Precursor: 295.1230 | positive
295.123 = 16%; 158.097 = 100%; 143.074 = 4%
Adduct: [M+H]+
Neutral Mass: 294.1150
Candidate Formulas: C13H18N4O2S (+2.3 ppm), C10H16F6N2O (-3.3 ppm), C9H18N4O7 (-6.2 ppm), C15H19ClN2O2 (+7.5 ppm), C10H22N4O2S2 (-9.2 ppm); 31 CHNOPSFCl formulas within 10 ppm
Formula: C13H18N4O2S
Smiles: CCS(=O)(=O)NCc1cn(-c2c(C)cccc2C)nn1
Instrument: Bruker timsTOF Pro 2
Collision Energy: 20 eV
Ccs: 166.8
